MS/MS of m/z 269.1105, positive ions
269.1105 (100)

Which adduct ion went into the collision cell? [M+H]+. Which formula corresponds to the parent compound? C16H16N2S. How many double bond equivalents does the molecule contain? 10. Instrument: Orbitrap ID-X. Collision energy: 20% (normalized).
